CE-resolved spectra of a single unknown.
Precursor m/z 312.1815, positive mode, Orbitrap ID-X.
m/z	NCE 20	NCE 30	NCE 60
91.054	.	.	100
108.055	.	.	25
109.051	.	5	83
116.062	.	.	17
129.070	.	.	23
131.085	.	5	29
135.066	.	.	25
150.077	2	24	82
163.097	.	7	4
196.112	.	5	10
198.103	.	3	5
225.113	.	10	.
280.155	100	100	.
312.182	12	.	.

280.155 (C16H18N5+) is most intense at low collision energy but is overtaken by 91.054 (C7H7+) at high collision energy.
Q: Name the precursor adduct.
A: [M+H]+
Q: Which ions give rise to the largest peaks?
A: 280.155 C16H18N5+; 150.077 C6H8N5+; 135.066 C6H7N4+; 131.085 C10H11+; 129.070 C10H9+; 116.062 C9H8+; 91.054 C7H7+
Q: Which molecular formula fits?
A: C17H21N5O
Q: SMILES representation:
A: CCC(CNc1cc(C)nc2ncnn12)(OC)c1ccccc1
Q: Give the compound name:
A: N-(2-Methoxy-2-phenylbutyl)-5-methyl-[1,2,4]triazolo[1,5-a]pyrimidin-7-amine
